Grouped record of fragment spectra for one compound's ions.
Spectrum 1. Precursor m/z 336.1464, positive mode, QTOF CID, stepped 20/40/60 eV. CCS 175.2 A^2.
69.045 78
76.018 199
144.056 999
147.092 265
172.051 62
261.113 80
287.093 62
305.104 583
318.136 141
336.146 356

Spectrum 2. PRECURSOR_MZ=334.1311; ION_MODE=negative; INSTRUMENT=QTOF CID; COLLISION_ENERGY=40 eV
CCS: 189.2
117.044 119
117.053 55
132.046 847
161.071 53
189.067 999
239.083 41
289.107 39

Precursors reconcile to 335.1391 from 336.1464 as [M+H]+; 335.1384 from 334.1311 as [M-H]-.
1. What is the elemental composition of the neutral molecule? C18H17N5O2
2. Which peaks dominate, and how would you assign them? from the [M+H]+ precursor, 318.136 C18H16N5O+; 305.104 C17H13N4O2+; 147.092 C9H11N2+; 144.056 C8H6N3+; 76.018 C5H2N+
3. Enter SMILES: n1ccc(-n2cccn2)cc1C(=O)Nc1cccc(C(=O)NC)c1C
4. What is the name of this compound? N-[2-methyl-3-(methylcarbamoyl)phenyl]-4-(1H-pyrazol-1-yl)pyridine-2-carboxamide
